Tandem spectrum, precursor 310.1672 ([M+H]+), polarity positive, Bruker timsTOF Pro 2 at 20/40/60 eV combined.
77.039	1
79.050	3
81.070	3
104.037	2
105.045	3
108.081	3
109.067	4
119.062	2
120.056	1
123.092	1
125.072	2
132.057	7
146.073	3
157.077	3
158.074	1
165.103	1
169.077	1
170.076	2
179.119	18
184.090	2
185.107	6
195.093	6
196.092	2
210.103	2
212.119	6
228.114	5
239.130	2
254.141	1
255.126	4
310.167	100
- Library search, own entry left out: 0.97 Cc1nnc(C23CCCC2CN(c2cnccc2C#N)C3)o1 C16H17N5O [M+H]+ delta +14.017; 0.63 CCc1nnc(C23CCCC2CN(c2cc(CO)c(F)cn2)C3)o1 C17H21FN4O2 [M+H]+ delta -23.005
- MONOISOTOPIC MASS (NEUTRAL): 309.1590
- Provide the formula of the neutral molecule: C17H19N5O
- What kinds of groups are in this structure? nitrile, pyridine, pyrrolidine
- What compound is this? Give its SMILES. CCc1nnc(C23CCCC2CN(c2cnccc2C#N)C3)o1
